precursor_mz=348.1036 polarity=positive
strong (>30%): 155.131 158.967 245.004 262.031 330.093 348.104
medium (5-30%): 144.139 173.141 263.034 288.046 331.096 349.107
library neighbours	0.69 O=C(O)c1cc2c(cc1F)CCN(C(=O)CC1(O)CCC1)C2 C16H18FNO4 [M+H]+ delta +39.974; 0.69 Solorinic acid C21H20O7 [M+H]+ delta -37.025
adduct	[M+H]+
formula	C15H22ClNO4S
precursor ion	C15H23ClNO4S+
fragments	330.093 C15H21ClNO3S+, 288.046 C12H15ClNO3S+, 262.031 C10H13ClNO3S+, 245.004 C10H10ClO3S+, 173.141 C9H19NO2+, 158.967 C6H4ClOS+, 155.131 C9H17NO+, 144.139 C8H18NO+
neutral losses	H2O (water) to 330.093
groups	amide; sulfone; alcohol; benzene ring; aryl chloride
smiles	CC(CO)C(C)NC(=O)C(C)(C)S(=O)(=O)c1ccc(Cl)cc1
instrument	Bruker timsTOF Pro 2
collision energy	20 eV
ccs	175.9
